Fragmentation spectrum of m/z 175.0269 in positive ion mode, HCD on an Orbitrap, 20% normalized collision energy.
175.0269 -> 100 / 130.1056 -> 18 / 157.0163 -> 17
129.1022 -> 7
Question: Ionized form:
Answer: [M+H]+
Question: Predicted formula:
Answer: C6H7ClN2O2
Question: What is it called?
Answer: 4-chloro-3-ethyl-1H-pyrazole-5-carboxylic acid
Question: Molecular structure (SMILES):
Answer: CCc1[nH]nc(C(=O)O)c1Cl
